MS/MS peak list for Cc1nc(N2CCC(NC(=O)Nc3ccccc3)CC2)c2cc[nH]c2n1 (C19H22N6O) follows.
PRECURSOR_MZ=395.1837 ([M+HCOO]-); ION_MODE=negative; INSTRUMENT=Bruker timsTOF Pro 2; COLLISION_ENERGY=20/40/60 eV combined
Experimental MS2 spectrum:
230.1414:100[C12H16N5-] 231.1404:24 213.1121:20 349.1774:16[C19H21N6O-] 92.0499:14[C6H6N-] 256.1188:12[C13H14N5O-] 92.0474:8
